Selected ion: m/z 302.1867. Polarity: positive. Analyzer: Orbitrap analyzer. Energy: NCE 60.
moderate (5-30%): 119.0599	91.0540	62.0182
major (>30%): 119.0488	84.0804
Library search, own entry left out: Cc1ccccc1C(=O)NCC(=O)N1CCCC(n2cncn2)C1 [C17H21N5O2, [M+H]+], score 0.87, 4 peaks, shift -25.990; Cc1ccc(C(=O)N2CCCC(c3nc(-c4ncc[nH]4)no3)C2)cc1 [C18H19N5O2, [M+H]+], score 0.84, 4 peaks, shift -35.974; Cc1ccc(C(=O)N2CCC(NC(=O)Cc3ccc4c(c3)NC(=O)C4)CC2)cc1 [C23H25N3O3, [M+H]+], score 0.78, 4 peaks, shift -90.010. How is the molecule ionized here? [M+H]+. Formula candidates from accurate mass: C8H25FN7O2P (+0.9 ppm), C17H23N3O2 (+1.3 ppm), C14H24FN3O3 (-2.5 ppm); 10 CHNOPSFCl formulas within 5 ppm. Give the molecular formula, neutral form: C17H23N3O2. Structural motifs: amide, tertiary amine, benzene ring, pyrrolidine. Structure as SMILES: Cc1ccc(C(=O)N2CCN(C(=O)CN3CCCC3)C2)cc1.
